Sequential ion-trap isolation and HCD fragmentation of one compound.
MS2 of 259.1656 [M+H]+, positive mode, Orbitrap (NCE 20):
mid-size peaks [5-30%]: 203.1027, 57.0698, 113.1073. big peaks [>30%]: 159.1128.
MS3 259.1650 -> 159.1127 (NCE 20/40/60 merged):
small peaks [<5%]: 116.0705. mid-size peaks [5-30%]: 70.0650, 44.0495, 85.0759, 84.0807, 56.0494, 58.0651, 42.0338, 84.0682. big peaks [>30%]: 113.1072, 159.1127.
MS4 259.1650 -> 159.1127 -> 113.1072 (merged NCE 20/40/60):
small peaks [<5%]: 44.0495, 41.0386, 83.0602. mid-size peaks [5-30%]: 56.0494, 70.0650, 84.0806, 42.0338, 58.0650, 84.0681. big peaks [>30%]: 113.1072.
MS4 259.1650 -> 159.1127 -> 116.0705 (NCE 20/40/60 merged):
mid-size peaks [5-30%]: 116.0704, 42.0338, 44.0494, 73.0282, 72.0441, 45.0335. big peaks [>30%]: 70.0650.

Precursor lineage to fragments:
C12H23N2O4+ -(C5H8O2)-> C7H15N2O2+ -(CH2O2)-> C6H13N2+
C12H23N2O4+ -(C5H8O2)-> C7H15N2O2+ -(C2H5N)-> C5H10NO2+
Formula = C12H22N2O4
Smiles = CC(C(=O)O)N1CCN(C(=O)OC(C)(C)C)CC1
